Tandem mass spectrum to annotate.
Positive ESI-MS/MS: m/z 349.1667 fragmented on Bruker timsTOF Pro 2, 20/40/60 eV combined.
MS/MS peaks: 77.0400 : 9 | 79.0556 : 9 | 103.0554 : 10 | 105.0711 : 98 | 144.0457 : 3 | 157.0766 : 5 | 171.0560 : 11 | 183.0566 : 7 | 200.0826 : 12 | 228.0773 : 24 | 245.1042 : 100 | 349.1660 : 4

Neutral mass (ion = [M+H]+): 349.1667 - 1.0073 = 348.1594 Da.
Taking C20H20N4O2 from the 61 candidates at 10 ppm (+2.3 ppm error, RDBE 13).
What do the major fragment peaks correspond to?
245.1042 C12H13N4O2+, loss of C8H8
228.0773 C12H10N3O2+, loss of C8H11N
200.0826 C11H10N3O+, loss of C9H11NO
171.0560 C10H7N2O+, loss of C10H14N2O
105.0711 C8H9+, loss of C12H12N4O2
Output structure CC(NC(=O)Cn1cc(C(N)=O)c(-c2ccccc2)n1)c1ccccc1, formula C20H20N4O2.
